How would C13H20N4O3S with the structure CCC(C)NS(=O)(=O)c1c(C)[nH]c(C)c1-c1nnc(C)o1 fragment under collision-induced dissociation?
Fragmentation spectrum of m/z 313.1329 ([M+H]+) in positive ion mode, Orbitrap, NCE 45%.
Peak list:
Mass	rel_int (%)
70.0647	8
109.0392	19
109.0756	15
138.0659	26
139.0737	28
150.0658	4
152.0818	4
163.0737	5
164.0817	7
178.0975	100
193.1086	4
313.1335	12
